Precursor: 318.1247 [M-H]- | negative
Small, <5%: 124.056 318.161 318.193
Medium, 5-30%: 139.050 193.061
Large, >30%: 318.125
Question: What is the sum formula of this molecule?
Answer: C16H18FN3O3
Question: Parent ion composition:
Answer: C16H17FN3O3-
Question: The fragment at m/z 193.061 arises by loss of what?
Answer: C7H8FN
Question: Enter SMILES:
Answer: Cc1ccc(NC(=O)CCc2c(C)[nH]c(=O)n(C)c2=O)cc1F
Question: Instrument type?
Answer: Orbitrap ID-X
Question: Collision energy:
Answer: 20% (normalized)
